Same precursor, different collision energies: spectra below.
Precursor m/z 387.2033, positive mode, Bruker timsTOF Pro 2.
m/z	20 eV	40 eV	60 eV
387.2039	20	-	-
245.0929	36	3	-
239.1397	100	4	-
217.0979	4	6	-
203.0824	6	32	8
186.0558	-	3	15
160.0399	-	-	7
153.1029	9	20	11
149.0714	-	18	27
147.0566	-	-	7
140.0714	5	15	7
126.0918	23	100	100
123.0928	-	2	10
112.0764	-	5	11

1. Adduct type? [M+H]+
2. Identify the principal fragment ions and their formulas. 245.0929 C13H13N2O3+, 203.0824 C11H11N2O2+, 186.0558 C11H8NO2+, 153.1029 C8H13N2O+, 149.0714 C8H9N2O+, 140.0714 C7H10NO2+, 126.0918 C7H12NO+, 123.0928 C7H11N2+
3. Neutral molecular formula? C20H26N4O4
4. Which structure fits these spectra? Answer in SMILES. o1nc(-c2ccc(OC)cc2)nc1CCCC(=O)N1CCN(C)C(=O)C1(C)C
